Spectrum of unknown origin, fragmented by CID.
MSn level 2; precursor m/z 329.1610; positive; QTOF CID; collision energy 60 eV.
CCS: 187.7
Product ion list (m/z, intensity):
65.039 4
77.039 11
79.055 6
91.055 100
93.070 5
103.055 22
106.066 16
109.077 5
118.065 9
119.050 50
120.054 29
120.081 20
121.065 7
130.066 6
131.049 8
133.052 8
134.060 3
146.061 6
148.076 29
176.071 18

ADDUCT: [M+H]+
PRECURSOR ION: C17H21N4O3+
FORMULA: C17H20N4O3
RDBE: 10
GROUPS: amide, lactam, benzene ring, pyrazole
SMILES: Cc1cc(C)n(CC(=O)NC(C)c2ccc3c(c2)NC(=O)CO3)n1
